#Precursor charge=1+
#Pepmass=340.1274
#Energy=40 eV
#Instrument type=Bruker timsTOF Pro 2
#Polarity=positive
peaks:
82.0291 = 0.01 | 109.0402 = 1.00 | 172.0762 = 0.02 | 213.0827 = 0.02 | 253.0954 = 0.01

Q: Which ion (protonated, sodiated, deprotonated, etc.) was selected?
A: [M+H]+
Q: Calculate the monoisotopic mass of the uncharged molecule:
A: 339.1195
Q: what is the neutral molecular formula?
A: C16H16F3N3O2
Q: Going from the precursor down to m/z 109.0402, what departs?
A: C11H12F3NO
Q: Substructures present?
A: amide; benzene ring; morpholine; pyrazole; trifluoromethyl
Q: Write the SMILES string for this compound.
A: n1(C)cc(C(=O)N2CCOC(c3ccccc3C(F)(F)F)C2)cn1
Q: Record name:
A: 4-(1-methyl-1H-pyrazole-4-carbonyl)-2-[2-(trifluoromethyl)phenyl]morpholine
